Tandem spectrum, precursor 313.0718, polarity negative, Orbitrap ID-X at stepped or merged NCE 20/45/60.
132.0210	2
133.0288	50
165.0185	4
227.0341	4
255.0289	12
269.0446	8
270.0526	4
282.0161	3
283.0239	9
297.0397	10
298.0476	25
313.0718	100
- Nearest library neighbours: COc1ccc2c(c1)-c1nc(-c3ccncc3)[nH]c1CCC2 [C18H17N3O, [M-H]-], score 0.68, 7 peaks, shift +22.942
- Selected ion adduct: [M-H]-
- If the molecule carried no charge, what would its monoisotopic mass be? 314.0790
- What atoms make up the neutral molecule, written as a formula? C17H14O6
- Formula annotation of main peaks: 298.0476 C16H10O6-; 297.0397 C16H9O6-; 255.0289 C14H7O5-
- Chemical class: Phenylpropanoids and polyketides > Flavonoids
- Substructures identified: phenol; methoxy; benzene ring
- Enter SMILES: COc1cc(OC)c2c(=O)cc(-c3ccc(O)c(O)c3)oc2c1
- Proper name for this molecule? 5,7-Dimethoxyluteolin
